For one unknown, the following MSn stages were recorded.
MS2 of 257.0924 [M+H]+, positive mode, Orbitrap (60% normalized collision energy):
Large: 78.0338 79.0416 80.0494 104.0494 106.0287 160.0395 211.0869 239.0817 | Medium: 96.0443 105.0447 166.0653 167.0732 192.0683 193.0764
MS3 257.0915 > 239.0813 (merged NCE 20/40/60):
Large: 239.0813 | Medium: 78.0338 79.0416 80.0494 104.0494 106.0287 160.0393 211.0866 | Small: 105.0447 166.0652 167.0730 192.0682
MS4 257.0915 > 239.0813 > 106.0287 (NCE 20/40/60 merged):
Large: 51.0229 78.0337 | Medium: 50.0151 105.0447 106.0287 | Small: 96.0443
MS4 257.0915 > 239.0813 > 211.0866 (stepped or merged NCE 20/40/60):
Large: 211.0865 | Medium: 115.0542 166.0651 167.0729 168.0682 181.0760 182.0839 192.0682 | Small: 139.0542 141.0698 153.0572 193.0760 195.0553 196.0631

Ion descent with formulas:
C14H13N2O3+ -(H2O)-> C14H11N2O2+ -(C8H7NO)-> C6H4NO+
C14H13N2O3+ -(H2O)-> C14H11N2O2+ -(CO)-> C13H11N2O+
Give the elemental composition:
C14H12N2O3
Report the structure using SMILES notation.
Cc1cccc(C(=O)O)c1NC(=O)c1ccncc1
